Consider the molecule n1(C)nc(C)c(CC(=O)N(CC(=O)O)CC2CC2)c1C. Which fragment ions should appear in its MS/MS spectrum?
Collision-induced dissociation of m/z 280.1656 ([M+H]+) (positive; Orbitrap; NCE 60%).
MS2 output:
Mass;int;label
55.0540;14;C4H7+
56.0493;7;C3H6N+
82.0649;9;C5H8N+
123.0915;100;C7H11N2+
151.0866;3;C8H11N2O+
169.0973;7;
